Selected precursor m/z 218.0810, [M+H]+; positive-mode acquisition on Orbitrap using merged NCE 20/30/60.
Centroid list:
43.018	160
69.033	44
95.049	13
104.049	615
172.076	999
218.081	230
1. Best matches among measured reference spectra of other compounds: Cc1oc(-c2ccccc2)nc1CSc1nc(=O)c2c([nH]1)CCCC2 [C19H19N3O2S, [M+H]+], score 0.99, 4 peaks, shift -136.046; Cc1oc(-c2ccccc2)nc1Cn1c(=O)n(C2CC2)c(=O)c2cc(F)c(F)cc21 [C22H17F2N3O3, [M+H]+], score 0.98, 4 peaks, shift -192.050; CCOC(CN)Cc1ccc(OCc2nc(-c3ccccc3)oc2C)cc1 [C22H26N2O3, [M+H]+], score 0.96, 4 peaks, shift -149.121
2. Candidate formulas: C12H11NO3 (-0.8 ppm), C7H12ClN5O (+3.2 ppm), C6H12N5O2P (+4.0 ppm); 4 CHNOPSFCl formulas within 5 ppm
3. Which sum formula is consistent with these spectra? C12H11NO3
4. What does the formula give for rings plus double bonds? 8
5. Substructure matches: carboxylic acid, benzene ring
6. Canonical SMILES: Cc1oc(-c2ccccc2)nc1CC(=O)O
